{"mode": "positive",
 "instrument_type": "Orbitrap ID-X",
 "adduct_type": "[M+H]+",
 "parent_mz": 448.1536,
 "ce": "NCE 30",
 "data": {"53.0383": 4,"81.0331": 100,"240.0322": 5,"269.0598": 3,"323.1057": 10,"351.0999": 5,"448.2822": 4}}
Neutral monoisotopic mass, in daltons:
447.1464
Calculated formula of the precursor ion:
C21H26N3O6S+
Major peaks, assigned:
351.0999 C16H19N2O5S+; 323.1057 C15H19N2O4S+; 81.0331 C5H5O+
Note: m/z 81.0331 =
C5H5O+
Which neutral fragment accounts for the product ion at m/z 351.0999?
C5H7NO
Which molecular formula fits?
C21H25N3O6S
IHD?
11
Structural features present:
amide, lactam, sulfonamide, benzene ring, piperidine, furan
Structural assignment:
CCC1Oc2ccc(S(=O)(=O)N3CCC(C(=O)NCc4ccco4)CC3)cc2NC1=O
Compound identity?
1-[(2-ETHYL-3-OXO-3,4-DIHYDRO-2H-1,4-BENZOXAZIN-6-YL)SULFONYL]-N-[(FURAN-2-YL)METHYL]PIPERIDINE-4-CARBOXAMIDE
